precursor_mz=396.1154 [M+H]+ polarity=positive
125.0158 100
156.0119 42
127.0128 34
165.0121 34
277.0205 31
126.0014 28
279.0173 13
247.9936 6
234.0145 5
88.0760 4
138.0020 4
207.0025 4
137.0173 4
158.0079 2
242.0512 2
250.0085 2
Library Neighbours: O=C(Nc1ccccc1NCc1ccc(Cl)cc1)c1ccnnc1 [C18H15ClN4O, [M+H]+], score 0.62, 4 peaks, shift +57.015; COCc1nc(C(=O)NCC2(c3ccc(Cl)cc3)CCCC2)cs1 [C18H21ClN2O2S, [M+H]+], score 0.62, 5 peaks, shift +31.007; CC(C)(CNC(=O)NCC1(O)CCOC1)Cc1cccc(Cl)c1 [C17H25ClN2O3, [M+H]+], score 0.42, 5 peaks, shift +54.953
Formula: C18H22ClN3O3S
Fragments: 277.0205 C13H10ClN2OS+, 247.9936 C12H7ClNOS+, 165.0121 C7H5N2OS+, 156.0119 C6H6NO2S+, 138.0020 C6H4NOS+, 126.0014 C5H4NOS+, 125.0158 C7H6Cl+, 88.0760 C4H10NO+
Smiles: COCc1ncsc1C(=O)NCC(c1ccc(Cl)cc1)N1CCOCC1
Name: N-[2-(4-chlorophenyl)-2-(morpholin-4-yl)ethyl]-4-(methoxymethyl)-1,3-thiazole-5-carboxamide
Instrument: Bruker timsTOF Pro 2
Collision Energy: 40 eV
Ccs: 192.1
